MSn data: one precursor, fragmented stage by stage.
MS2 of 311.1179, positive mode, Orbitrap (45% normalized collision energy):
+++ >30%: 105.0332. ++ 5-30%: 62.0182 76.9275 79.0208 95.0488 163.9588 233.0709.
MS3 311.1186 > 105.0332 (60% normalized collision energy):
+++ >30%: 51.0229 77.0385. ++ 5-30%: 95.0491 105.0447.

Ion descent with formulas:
C21H15N2O+ -(C14H10N2)-> C7H5O+
Precursor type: [M+H]+. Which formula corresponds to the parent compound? C21H14N2O. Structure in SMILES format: Cc1c(C#N)c2c3ccccc3ccn2c1C(=O)c1ccccc1.
